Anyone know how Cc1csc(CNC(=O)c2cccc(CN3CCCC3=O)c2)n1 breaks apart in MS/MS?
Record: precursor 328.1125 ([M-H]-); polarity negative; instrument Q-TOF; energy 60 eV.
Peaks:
98.0074, 100
70.9962, 13
84.0457, 12
180.0676, 8
81.9765, 2
